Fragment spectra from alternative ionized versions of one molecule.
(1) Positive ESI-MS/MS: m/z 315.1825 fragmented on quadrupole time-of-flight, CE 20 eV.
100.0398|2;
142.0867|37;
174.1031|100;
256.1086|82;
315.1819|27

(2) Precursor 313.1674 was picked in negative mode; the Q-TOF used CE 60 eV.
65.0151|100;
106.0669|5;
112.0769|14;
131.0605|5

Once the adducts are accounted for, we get 314.1752 from 315.1825 as [M+H]+, 314.1747 from 313.1674 as [M-H]-.
Molecular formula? C17H22N4O2. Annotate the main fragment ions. from the [M+H]+ precursor, 256.1086 C14H14N3O2+; 174.1031 C10H12N3+; 142.0867 C7H12NO2+. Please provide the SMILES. CCCNC(=O)CCC(=O)Nc1ccnn1-c1ccccc1C. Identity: N'-[1-(2-methylphenyl)-1H-pyrazol-5-yl]-N-propylbutanediamide.
